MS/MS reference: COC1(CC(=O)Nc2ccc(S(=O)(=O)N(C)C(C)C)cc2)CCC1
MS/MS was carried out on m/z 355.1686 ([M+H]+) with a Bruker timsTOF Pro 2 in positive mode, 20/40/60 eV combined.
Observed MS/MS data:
(85.0650, 51%) = C5H9O+;(92.0500, 39%) = C6H6N+;(108.0450, 49%) = C6H6NO+;(127.0760, 34%) = C7H11O2+;(156.0121, 47%) = C6H6NO2S+;(187.0992, 30%) = C12H13NO+;(281.0959, 98%) = C13H17N2O3S+;(282.0799, 100%) = C13H16NO4S+
CCS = 189.4
